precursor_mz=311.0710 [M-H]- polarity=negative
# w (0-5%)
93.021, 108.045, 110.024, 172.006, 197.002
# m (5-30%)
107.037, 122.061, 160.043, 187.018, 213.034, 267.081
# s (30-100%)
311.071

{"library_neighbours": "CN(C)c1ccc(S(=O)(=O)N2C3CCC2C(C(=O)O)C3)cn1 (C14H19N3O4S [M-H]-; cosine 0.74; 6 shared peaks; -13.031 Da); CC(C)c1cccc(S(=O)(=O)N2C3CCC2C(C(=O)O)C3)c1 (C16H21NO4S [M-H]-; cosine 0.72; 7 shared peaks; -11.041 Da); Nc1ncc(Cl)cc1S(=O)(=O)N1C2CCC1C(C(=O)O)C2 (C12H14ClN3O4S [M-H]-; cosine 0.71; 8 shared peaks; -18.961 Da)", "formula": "C13H16N2O5S", "precursor_ion": "C13H15N2O5S-", "fragments": "267.081 C12H15N2O3S-; 213.034 C8H9N2O3S-; 187.018 C6H7N2O3S-; 160.043 C6H10NO2S-; 107.037 C6H5NO-", "rdbe": "7", "smiles": "COc1cncc(S(=O)(=O)N2C3CCC2C(C(=O)O)C3)c1", "instrument": "Bruker timsTOF Pro 2", "collision_energy": "20/40/60 eV combined", "ccs": "163.6"}
